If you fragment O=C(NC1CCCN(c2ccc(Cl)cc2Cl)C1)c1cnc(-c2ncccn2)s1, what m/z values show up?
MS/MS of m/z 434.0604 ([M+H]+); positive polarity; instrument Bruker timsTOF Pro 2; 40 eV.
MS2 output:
162.0124 10
164.0281 33
171.9722 5
173.9876 6
190.0076 37
193.0658 3
200.0037 7
207.0345 4
214.0190 5
228.0348 100
271.0406 8
273.0810 22
434.0618 2
CCS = 203.9
